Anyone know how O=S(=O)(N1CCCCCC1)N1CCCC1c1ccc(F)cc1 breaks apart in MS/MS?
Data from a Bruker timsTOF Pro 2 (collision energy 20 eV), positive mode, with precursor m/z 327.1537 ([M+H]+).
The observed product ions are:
BEGIN PEAKS
98.0966(5) (C6H12N+)
100.1122(2) (C6H14N+)
109.0449(2) (C7H6F+)
149.0768(100) (C10H10F+)
162.0591(12) (C6H12NO2S+)
164.0877(4) (C10H11FN+)
179.0855(4)
191.0855(14)
228.0494(3) (C10H11FNO2S+)
231.1167(5) (C10H19N2O2S+)
327.1540(81) (C16H24FN2O2S+)
END PEAKS
CCS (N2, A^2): 164.0
